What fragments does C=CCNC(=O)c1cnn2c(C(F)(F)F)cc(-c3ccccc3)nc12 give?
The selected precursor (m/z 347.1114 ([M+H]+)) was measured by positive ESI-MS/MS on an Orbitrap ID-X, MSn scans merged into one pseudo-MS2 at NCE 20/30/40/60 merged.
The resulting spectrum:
mz,intensity,formula
103.0542,8,
128.0494,14,
146.0600,27,
151.0353,5,
154.0286,4,
158.0400,12,
178.0463,13,
183.0417,8,
193.0634,7,C12H7N3+
215.0416,8,
235.0478,5,
242.0524,7,C13H6F2N3+
280.0693,11,
288.0581,7,
290.0538,19,C14H7F3N3O+
308.0641,100,
